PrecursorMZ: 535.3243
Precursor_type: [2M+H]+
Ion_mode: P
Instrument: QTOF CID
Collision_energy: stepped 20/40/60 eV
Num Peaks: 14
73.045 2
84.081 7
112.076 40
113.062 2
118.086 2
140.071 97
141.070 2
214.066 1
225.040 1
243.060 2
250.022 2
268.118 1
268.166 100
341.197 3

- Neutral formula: C13H21N3O3
- Enter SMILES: CC1CC(=O)NCCN1C(=O)CN1CCCCC1=O
